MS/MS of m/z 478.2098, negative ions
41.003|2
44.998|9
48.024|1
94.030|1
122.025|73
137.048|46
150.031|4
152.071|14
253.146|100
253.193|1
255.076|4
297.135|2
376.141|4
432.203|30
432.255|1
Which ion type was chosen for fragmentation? [M+HCOO]-
Possible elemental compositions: C24H27N5O3 (+0.5 ppm), C16H31N7O5S (+2.0 ppm), C12H30F2N9O4P (-2.4 ppm), C14H34ClFN7O3P (-4.0 ppm); 56 CHNOPSFCl formulas within 5 ppm
State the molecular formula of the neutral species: C24H27N5O3
Q: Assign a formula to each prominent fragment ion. 432.203 C24H26N5O3-, 376.141 C20H18N5O3-, 253.146 C15H17N4-, 152.071 C8H10NO2-, 137.048 C7H7NO2-
Functional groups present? methoxy, urea, benzene ring, piperidine
2D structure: COc1ccc(NC(=O)Nc2cccc(-c3ccc(N4CCCCC4)nn3)c2)c(OC)c1
Known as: 3-(2,4-DIMETHOXYPHENYL)-1-{3-[6-(PIPERIDIN-1-YL)PYRIDAZIN-3-YL]PHENYL}UREA
Which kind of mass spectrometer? Orbitrap ID-X, MSn scans merged into one pseudo-MS2
Collision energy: stepped or merged NCE 15/20/40/60
